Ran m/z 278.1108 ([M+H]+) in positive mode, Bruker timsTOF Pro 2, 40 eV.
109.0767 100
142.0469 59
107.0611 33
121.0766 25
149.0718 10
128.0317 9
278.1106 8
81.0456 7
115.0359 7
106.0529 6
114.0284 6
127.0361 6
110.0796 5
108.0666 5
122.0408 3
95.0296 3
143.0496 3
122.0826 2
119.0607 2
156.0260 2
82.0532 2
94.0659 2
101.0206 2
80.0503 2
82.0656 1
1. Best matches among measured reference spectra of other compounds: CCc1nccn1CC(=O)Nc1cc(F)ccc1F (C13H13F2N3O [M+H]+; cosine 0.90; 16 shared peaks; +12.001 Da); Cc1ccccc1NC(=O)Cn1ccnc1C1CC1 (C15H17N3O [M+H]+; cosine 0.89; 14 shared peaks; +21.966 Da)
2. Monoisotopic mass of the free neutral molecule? 277.1027
3. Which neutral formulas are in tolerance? C12H18F2NO2P (-2.9 ppm), C14H13F2N3O (+3.1 ppm), C13H18ClF2NO (-3.5 ppm); 23 CHNOPSFCl formulas within 10 ppm
4. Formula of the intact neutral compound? C14H13F2N3O
5. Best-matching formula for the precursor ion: C14H14F2N3O+
6. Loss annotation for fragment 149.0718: C6H5F2N
7. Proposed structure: O=C(Cn1ccnc1C1CC1)Nc1ccc(F)c(F)c1
8. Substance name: 2-(2-cyclopropyl-1H-imidazol-1-yl)-N-(3,4-difluorophenyl)acetamide
